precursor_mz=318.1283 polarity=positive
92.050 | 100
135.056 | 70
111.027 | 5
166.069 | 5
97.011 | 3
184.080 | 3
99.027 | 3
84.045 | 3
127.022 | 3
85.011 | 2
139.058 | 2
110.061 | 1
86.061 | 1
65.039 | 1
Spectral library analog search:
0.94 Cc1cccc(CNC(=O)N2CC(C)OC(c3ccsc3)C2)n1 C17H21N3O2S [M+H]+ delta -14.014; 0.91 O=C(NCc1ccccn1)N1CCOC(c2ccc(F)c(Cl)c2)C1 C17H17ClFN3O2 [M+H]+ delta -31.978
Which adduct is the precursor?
[M+H]+
What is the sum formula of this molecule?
C16H19N3O2S
Give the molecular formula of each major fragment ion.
166.069 C9H12NS+, 135.056 C7H7N2O+, 111.027 C6H7S+, 97.011 C5H5S+, 92.050 C6H6N+
What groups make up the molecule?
urea, pyridine, morpholine, thiophene
Annotation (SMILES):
CC1CN(C(=O)NCc2ccccn2)CC(c2ccsc2)O1
Instrument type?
Bruker timsTOF Pro 2
Collision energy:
40 eV
CCS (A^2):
180.3
